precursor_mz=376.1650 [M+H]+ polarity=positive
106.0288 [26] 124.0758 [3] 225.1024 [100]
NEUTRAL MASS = 375.1583
FORMULA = C22H21N3O3
FRAGMENTS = 225.1024 C14H13N2O+; 106.0288 C6H4NO+
SMILES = COc1ccc(NC(=O)C(Cc2ccccc2)NC(=O)c2cccnc2)cc1
INSTRUMENT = Orbitrap ID-X
COLLISION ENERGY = NCE 30%
